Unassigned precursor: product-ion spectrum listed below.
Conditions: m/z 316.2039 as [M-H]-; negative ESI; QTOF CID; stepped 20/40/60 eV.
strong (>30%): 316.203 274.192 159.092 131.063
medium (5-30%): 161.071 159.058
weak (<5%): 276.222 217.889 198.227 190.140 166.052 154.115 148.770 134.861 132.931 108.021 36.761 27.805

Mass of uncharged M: 317.2103
Which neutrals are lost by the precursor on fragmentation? C2H2O (ketene) to 274.192
Formula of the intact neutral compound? C18H27N3O2
How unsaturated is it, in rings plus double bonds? 7
Identify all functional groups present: amide, aniline nitrogen, benzene ring
Structure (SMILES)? C1(C)CCC(NC(=O)CNc2cc(C)ccc2NC(C)=O)CC1
